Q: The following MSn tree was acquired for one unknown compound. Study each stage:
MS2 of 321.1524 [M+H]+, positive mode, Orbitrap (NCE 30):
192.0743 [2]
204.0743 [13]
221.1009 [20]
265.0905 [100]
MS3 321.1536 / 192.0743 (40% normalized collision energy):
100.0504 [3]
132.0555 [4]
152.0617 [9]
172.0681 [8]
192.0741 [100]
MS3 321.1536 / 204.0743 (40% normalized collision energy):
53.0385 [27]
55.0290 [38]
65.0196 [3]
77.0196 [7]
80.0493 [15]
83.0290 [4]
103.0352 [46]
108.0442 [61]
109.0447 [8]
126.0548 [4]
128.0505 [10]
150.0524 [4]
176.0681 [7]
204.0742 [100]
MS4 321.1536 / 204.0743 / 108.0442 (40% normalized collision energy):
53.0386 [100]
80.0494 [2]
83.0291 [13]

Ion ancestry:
C13H20F3N4O2+, minus C6H11NO2 gives C7H9F3N3+
C13H20F3N4O2+, minus C5H11NO2 gives C8H9F3N3+
1. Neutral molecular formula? C13H19F3N4O2
2. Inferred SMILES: CC(C)(C)OC(=O)NCc1nnc2n1CC(C(F)(F)F)CC2
